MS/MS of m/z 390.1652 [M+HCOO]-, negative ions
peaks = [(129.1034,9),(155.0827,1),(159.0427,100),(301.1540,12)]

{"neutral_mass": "345.1664", "formula": "C16H22F3N3O2", "rdbe": "6", "smiles": "CC(C)CC(NC(N)=O)C(=O)NCCc1ccc(C(F)(F)F)cc1", "instrument": "Bruker timsTOF Pro 2", "collision_energy": "40 eV", "ccs": "189.1"}
